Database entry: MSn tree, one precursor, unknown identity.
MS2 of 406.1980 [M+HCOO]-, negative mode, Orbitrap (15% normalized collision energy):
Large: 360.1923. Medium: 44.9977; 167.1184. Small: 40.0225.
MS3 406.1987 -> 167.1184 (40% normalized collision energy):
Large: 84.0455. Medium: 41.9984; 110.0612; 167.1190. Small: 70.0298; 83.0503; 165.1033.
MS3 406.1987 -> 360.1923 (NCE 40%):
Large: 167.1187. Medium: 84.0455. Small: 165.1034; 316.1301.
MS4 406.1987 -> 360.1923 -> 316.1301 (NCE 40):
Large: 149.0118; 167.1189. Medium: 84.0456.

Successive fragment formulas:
C20H28N3O6- -(C11H13NO5)-> C9H15N2O-
C20H28N3O6- -(CH2O2)-> C19H26N3O4- -(C3H8)-> C16H18N3O4-
Which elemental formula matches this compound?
C19H27N3O4
Structure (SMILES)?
CCOc1cc(NC(=O)N2CCC(NC(=O)C3CC3)CC2)ccc1OC
